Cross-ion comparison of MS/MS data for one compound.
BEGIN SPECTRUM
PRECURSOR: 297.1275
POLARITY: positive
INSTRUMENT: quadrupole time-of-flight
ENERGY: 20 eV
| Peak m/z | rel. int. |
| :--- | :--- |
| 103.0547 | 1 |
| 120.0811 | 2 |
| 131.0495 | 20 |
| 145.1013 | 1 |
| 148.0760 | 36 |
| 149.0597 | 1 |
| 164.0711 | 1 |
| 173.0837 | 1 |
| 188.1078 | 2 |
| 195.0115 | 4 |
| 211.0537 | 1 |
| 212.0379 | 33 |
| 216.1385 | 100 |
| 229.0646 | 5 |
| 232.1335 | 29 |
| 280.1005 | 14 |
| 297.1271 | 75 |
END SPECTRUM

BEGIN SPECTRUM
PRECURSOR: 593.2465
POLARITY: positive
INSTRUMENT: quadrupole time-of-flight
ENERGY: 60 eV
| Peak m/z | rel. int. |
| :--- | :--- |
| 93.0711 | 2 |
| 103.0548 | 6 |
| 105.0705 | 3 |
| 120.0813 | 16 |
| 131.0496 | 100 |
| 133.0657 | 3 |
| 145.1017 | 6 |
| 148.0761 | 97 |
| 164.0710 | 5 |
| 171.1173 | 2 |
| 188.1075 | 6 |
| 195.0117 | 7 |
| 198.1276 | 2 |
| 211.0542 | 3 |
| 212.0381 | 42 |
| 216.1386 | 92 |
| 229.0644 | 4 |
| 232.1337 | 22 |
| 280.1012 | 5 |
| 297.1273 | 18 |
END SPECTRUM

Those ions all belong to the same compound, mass 296.1202 from 297.1275 as [M+H]+, 296.1196 from 593.2465 as [2M+H]+.
Formula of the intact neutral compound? C14H20N2O3S
Assigned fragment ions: from the [M+H]+ precursor, 280.1005 C14H18NO3S+, 216.1385 C14H18NO+, 212.0379 C9H10NO3S+, 148.0760 C9H10NO+, 131.0495 C9H7O+
In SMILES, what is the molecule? Cc1cc(C)c(S(N)(=O)=O)cc1C(=O)NCC1CCC1
Name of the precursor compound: N-(cyclobutylmethyl)-2,4-dimethyl-5-sulfamoylbenzamide
